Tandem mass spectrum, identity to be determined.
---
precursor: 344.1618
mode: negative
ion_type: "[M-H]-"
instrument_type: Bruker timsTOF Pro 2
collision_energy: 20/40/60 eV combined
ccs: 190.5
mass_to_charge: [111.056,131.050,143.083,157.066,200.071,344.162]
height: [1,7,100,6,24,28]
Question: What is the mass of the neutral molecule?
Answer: 345.1689
Question: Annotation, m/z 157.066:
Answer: C11H9O-
Question: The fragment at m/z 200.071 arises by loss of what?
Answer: C6H12N2O2
Question: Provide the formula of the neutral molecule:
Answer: C18H23N3O4
Question: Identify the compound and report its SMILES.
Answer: COCCN1CN(C(=O)NC(C)c2oc3ccccc3c2C)CC1=O
